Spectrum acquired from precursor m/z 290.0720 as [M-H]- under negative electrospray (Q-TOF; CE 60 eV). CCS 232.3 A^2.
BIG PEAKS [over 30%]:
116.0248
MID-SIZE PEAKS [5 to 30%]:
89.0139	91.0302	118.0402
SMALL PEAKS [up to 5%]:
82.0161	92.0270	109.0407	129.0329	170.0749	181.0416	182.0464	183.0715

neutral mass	291.0790
precursor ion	C12H12N5O2S-
fragments	118.0402 C6H4N3-, 116.0248 C6H2N3-, 91.0302 C5H3N2-, 89.0139 C5HN2-
formula	C12H13N5O2S
rdbe	9
groups	aniline nitrogen, nitrile, sulfonamide, pyridine, imidazole
smiles	CC(C)n1cnc(S(=O)(=O)Nc2cc(C#N)ccn2)c1
name	N-(4-cyanopyridin-2-yl)-1-(propan-2-yl)-1H-imidazole-4-sulfonamide
